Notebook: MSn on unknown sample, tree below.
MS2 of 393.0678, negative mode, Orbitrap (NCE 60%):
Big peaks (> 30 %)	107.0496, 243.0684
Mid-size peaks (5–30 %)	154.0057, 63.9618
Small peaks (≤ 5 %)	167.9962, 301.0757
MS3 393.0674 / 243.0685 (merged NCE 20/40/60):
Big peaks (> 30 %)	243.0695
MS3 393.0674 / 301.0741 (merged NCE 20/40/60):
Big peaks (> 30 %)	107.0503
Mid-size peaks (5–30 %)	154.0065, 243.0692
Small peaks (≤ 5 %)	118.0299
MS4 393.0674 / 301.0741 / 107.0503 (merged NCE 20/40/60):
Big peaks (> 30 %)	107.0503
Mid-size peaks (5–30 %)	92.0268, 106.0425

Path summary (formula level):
C18H18ClN2O4S-, minus C4H6O4S gives C14H12ClN2-
C18H18ClN2O4S-, minus C2H4O2S gives C16H14ClN2O2-, minus C9H7ClN2O gives C7H7O-
Question: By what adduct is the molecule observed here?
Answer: [M-H]-
Question: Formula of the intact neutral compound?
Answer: C18H19ClN2O4S
Question: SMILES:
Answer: O=C(COc1cccc(C)c1)Nc1ccc(Cl)c(N2CCCS2(=O)=O)c1
